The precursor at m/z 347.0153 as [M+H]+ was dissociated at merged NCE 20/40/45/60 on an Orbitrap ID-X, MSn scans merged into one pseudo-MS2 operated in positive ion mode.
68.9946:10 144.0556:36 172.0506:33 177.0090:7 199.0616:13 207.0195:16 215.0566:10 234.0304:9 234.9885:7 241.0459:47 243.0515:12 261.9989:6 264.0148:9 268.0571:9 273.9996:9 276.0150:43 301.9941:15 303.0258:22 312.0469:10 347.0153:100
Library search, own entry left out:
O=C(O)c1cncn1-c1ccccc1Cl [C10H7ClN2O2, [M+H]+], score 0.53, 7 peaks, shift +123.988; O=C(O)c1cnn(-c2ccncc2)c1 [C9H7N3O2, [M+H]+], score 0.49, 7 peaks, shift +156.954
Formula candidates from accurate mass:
C12H6ClF3N4O3 (-0.1 ppm), C11H7FN2O10 (-1.3 ppm), C14H5F2N4O3P (+3.7 ppm), C11H10ClF3O7 (+3.8 ppm), C17H11ClO4S (+3.9 ppm); 72 CHNOPSFCl formulas within 5 ppm
Based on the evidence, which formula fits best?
C12H6ClF3N4O3
Deduce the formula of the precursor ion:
C12H7ClF3N4O3+
Which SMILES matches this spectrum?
O=C(O)c1cnn(-c2nc3cc(OC(F)(F)F)c(Cl)cc3[nH]2)c1
